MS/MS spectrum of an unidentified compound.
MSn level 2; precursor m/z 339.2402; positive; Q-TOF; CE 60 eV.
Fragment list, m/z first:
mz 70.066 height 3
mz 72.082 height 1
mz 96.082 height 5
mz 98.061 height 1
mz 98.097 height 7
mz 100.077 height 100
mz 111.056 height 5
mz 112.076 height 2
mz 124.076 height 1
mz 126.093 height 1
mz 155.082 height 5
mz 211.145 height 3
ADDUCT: [M+H]+
NEUTRAL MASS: 338.2318
PRECURSOR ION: C17H31N4O3+
FRAGMENTS: 155.082 C7H11N2O2+, 111.056 C5H7N2O+, 100.077 C5H10NO+, 98.097 C6H12N+, 96.082 C6H10N+
DIAGNOSTIC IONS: 100.077 = methylene-morpholinium
FORMULA: C17H30N4O3
RDBE: 5
GROUPS: lactam; tertiary amine; urea; piperidine; morpholine
NAME: (3R)-N-(1-methyl-6-oxopiperidin-3-yl)-3-[(morpholin-4-yl)methyl]piperidine-1-carboxamide
SMILES: C1CN(CC2CCCN(C(=O)NC3CCC(=O)N(C)C3)C2)CCO1
